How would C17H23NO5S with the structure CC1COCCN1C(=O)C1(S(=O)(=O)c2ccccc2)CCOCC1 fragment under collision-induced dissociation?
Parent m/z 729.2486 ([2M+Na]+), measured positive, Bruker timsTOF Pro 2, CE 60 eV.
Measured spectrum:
```text
'122.058','0.04' = C5H9NNaO+
'149.081','0.04'
'164.998','0.02' = C6H6NaO2S+
'182.118','0.17' = C10H16NO2+
'212.129','0.09' = C11H18NO3+
'234.110','1.00' = C11H17NNaO3+
```
